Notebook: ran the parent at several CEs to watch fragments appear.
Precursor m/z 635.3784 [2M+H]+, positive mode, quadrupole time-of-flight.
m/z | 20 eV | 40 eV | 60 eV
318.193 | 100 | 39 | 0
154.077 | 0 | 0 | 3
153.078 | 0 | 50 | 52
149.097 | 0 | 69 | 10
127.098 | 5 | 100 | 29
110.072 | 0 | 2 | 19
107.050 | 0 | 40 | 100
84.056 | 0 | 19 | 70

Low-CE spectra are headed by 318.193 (C16H24N5O2+); high-CE spectra are headed by 107.050 (C7H7O+).
Key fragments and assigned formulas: 318.193 C16H24N5O2+; 153.078 C6H9N4O+; 149.097 C10H13O+; 127.098 C5H11N4+; 110.072 C5H8N3+; 107.050 C7H7O+; 84.056 C3H6N3+. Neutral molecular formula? C16H23N5O2. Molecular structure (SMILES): CC(C)Oc1ccc(CNC(=O)NC(C)c2nncn2C)cc1.
